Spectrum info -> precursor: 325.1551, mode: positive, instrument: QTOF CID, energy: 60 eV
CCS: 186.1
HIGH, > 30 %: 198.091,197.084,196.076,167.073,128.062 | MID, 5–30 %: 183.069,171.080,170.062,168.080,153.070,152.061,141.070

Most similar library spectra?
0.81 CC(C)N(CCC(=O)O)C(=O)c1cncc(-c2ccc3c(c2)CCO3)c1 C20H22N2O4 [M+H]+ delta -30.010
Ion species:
[M+H]+
Best-fit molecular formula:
C19H20N2O3
Which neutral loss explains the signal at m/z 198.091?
C6H9NO2
Degrees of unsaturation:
11
Structure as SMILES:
O=C(c1cncc(-c2ccc3c(c2)CCO3)c1)N1CCCC1CO
Putative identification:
[(2R)-1-[5-(2,3-dihydro-1-benzofuran-5-yl)pyridine-3-carbonyl]pyrrolidin-2-yl]methanol
